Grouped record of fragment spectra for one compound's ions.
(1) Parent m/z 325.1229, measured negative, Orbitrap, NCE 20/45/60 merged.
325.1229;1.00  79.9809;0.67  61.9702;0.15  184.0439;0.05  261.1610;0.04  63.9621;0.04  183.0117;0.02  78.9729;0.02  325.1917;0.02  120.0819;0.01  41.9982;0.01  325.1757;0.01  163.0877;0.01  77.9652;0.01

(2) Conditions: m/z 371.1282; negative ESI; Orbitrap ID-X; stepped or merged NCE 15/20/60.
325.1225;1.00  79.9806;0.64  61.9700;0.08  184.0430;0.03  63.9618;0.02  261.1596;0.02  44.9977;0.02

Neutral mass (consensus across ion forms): 326.1302 from 325.1229 as [M-H]-; 326.1300 from 371.1282 as [M+HCOO]-
FORMULA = C15H22N2O4S
FRAGMENTS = from the [M+HCOO]- precursor, 325.1225 C15H21N2O4S-, 79.9806 H2NO2S-, 61.9700 NOS-
SMILES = Cc1cc(C(=O)NC2CCCOCC2)cc(S(N)(=O)=O)c1C
